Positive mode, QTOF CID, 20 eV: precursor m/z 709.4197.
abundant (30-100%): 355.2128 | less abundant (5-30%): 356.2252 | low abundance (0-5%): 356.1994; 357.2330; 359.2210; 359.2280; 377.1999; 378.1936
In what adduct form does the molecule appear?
[2M+H]+
What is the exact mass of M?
354.2056
Formula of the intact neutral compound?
C20H26N4O2
What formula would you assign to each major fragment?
355.2128 C20H27N4O2+
